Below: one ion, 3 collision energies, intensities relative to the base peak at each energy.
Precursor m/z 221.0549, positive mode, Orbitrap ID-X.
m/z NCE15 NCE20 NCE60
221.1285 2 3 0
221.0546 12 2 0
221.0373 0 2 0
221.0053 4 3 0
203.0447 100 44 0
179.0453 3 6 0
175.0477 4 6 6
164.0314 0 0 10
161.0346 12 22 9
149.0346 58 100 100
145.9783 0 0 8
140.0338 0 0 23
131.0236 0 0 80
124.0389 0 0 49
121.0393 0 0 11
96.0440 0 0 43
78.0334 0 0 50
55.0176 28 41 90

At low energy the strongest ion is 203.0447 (C10H7N2O3+), but at high energy 149.0346 (C7H5N2O2+) outgrows it.
ADDUCT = [M+H]+
FRAGMENTS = 203.0447 C10H7N2O3+, 161.0346 C8H5N2O2+, 149.0346 C7H5N2O2+, 131.0236 C7H3N2O+, 121.0393 C6H5N2O+, 78.0334 C5H4N+, 55.0176 C3H3O+
FORMULA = C10H8N2O4
SMILES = O=C(O)CCN1C(=O)c2cccnc2C1=O
